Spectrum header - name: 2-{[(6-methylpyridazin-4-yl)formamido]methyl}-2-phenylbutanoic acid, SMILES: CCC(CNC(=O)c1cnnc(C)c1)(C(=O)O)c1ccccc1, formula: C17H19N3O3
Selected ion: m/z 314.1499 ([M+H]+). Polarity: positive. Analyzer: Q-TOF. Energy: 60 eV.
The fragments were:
| m/z | rel. int. |
|---|---|
| 94.0532 | 100 |
| 79.0300 | 7 |
| 150.0667 | 5 |
| 91.0553 | 2 |
| 123.0559 | 2 |
| 93.0455 | 2 |
| 122.0483 | 2 |
CCS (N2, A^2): 176.4
